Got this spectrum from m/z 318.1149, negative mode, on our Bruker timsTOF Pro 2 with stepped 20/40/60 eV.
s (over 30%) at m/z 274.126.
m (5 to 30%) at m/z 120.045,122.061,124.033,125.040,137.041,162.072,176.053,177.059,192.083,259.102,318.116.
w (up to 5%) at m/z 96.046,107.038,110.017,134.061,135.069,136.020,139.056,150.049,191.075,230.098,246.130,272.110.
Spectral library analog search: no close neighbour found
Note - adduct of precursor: [M-H]-
Formula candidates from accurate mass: C17H18FNO4 (+0.6 ppm), C15H20F3NOS (+1.3 ppm), C10H15F6N5 (-3.1 ppm), C15H23F2NS2 (-5.7 ppm); 46 CHNOPSFCl formulas within 10 ppm
Proposed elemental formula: C17H18FNO4
Identify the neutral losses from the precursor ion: CO2 (carbon dioxide) to 274.126
Compound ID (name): 3-{[2-(3-fluoro-4-methoxyphenyl)pyrrolidin-1-yl]methyl}furan-2-carboxylic acid
Top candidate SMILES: COc1ccc(C2CCCN2Cc2ccoc2C(=O)O)cc1F
